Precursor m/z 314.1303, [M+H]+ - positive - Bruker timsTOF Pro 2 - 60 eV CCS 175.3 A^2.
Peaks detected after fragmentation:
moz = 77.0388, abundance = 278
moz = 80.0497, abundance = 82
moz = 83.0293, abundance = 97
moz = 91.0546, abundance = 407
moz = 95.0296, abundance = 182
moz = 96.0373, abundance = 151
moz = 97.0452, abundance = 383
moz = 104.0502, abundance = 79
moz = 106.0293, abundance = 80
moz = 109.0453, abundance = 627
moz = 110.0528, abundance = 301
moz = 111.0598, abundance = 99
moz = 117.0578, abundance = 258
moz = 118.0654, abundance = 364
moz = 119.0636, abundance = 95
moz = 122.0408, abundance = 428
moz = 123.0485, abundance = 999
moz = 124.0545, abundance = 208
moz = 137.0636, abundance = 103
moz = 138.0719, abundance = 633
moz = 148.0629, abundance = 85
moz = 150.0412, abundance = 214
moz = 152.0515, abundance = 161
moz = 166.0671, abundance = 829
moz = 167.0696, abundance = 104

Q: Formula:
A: C17H16FN3O2
Q: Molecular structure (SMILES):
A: Cc1nc2ccc(NC(=O)c3ccc(N(C)C)c(F)c3)cc2o1
